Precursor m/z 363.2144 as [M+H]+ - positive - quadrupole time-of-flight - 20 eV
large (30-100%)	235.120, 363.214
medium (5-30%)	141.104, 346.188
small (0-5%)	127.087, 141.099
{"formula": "C17H26N6O3", "precursor_ion": "C17H27N6O3+", "fragments": "346.188 C17H24N5O3+; 235.120 C11H15N4O2+; 141.104 C7H13N2O+", "rdbe": "8", "smiles": "CCCCn1c(=O)[nH]c(=O)c2c1nc(CN1CCC(C(N)=O)CC1)n2C"}
